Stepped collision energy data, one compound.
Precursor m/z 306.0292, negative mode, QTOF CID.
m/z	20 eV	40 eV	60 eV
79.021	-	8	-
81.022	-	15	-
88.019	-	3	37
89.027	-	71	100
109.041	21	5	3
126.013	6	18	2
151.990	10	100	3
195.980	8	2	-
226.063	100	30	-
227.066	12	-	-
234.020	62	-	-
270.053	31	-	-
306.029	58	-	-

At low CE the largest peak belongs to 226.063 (C12H8N3O2-); by high CE, 89.027 (C6H3N-) is largest.
What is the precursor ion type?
[M-H]-
Which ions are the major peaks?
270.053 C13H8N3O4-, 226.063 C12H8N3O2-, 151.990 C7H3ClNO-, 109.041 C5H5N2O-, 89.027 C6H3N-, 88.019 C6H2N-
What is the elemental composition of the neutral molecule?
C13H10ClN3O4
Predicted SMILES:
Cn1nc(C(=O)Nc2cc(C(=O)O)ccc2Cl)ccc1=O
